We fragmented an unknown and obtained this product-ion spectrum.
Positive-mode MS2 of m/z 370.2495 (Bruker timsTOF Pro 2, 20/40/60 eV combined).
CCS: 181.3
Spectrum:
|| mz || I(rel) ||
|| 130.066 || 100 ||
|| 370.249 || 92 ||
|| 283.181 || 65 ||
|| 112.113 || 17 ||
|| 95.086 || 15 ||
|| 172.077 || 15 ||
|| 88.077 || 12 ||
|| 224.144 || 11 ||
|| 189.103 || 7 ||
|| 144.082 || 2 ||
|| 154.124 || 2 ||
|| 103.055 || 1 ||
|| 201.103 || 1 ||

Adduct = [M+H]+
Formula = C22H31N3O2
Smiles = O=C(CCc1c[nH]c2ccccc12)NCC1(N2CCOCC2)CCCCC1
Name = 3-(1H-indol-3-yl)-N-{[1-(morpholin-4-yl)cyclohexyl]methyl}propanamide
